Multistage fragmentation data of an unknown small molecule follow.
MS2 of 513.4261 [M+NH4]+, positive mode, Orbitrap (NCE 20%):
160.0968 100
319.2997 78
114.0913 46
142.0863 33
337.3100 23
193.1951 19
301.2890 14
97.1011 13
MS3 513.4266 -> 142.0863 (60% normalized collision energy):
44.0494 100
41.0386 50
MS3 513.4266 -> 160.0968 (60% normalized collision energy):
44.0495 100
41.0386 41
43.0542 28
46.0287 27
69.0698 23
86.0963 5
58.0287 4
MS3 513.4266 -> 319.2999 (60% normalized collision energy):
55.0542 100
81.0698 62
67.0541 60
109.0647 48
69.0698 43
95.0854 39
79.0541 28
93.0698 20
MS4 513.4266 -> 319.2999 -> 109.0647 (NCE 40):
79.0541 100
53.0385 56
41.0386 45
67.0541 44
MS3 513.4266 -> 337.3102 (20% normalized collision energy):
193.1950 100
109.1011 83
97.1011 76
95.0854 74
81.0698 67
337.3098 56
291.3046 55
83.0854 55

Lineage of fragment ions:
C29H57N2O5+ -(C22H45NO3)-> C7H12NO2+
C29H57N2O5+ -(C22H43NO2)-> C7H14NO3+
C29H57N2O5+ -(C7H18N2O4)-> C22H39O+ -(C15H30)-> C7H9O+
C29H57N2O5+ -(C7H16N2O3)-> C22H41O2+
Deduce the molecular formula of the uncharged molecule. C29H53NO5
Which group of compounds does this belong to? Carboxylic acids and derivatives / Amino acids, peptides, and analogues
Translate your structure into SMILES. CCCCCCCCCCCC(CC1OC(=O)C1CCCCCC)OC(=O)C(CC(C)C)NC=O
Which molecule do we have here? orlistat
